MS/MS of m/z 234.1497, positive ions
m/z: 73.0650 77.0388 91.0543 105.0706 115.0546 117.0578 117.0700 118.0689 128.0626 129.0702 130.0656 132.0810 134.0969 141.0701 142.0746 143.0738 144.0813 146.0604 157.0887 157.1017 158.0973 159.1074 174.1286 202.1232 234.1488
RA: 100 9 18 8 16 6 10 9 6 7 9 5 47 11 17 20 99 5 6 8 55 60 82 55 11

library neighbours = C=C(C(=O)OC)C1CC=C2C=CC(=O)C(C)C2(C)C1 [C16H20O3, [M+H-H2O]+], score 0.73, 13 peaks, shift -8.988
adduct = [M+H-H2O]+
candidate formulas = C7H21N7OS (+0.6 ppm), C11H22FNO4 (-1.2 ppm), C14H21NO3 (+3.4 ppm), C12H18FN5 (-6.5 ppm); 8 CHNOPSFCl formulas within 10 ppm
formula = C14H21NO3
precursor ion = C14H20NO2+
diagnostic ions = 91.0543 = benzyl/tropylium; 77.0388 = phenyl
groups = amide, alcohol, methoxy, benzene ring
smiles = COC(C)(C)C(=O)Nc1cc(CO)c(C)cc1C
instrument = Bruker timsTOF Pro 2
collision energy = stepped 20/40/60 eV
ccs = 154.8
